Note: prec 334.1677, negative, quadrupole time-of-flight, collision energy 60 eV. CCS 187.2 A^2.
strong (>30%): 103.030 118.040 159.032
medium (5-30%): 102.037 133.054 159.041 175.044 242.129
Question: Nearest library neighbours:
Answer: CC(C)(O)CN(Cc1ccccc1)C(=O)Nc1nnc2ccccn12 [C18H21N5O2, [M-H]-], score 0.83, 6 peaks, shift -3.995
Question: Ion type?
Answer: [M-H]-
Question: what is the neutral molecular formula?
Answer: C19H21N5O
Question: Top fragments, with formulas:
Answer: 159.032 C7H3N4O-; 133.054 C6H5N4-; 118.040 C6H4N3-; 103.030 C6H3N2-
Question: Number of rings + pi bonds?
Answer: 12
Question: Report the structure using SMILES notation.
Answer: n1nc2ccccn2c1NC(=O)N1CCCC1CCc1ccccc1
